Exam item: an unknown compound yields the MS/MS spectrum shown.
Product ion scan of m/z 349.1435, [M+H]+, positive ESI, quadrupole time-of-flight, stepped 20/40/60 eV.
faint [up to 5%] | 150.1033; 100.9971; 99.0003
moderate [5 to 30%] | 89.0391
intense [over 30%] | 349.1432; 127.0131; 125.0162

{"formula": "C17H21ClN4O2", "name": "2-[(2-chlorophenyl)methoxy]-N-{3-ethyl-5H,6H,7H,8H-[1,2,4]triazolo[4,3-a]pyridin-6-yl}acetamide", "smiles": "c1(Cl)ccccc1COCC(=O)NC1CCc2nnc(CC)n2C1"}
